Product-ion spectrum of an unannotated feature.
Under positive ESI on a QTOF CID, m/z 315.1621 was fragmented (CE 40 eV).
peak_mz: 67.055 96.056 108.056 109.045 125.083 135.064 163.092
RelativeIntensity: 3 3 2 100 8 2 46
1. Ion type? [M+H]+
2. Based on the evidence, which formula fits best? C17H19FN4O
3. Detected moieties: amide, benzene ring, pyrimidine, aryl fluoride
4. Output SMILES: Nc1ccnc(CNC(=O)C2(c3ccc(F)cc3)CCCC2)n1
